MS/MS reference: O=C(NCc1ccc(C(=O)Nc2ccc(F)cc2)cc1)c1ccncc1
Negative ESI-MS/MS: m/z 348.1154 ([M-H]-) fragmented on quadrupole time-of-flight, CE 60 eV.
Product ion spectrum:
major (30-100%): 121.0398 [C6H5N2O-]	136.0198 [C7H3FNO-]. moderate (5-30%): 78.0352 [C5H4N-]	88.0192 [C6H2N-]	116.0128 [C7H2NO-]	132.0437 [C8H6NO-]	214.0664. minor (0-5%): 108.0237 [C6H3FN-].
Ion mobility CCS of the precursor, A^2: 194.5
